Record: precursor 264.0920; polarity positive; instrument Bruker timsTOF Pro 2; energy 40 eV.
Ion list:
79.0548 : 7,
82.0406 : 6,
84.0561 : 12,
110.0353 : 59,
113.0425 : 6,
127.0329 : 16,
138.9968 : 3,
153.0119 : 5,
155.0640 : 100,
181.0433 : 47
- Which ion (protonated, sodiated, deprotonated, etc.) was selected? [M+H]+
- Identify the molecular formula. C11H13N5OS
- Candidate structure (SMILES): O=C(Nc1ccn[nH]1)Nc1nc2c(s1)CCCC2
- What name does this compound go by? 3-(1H-pyrazol-5-yl)-1-(4,5,6,7-tetrahydro-1,3-benzothiazol-2-yl)urea
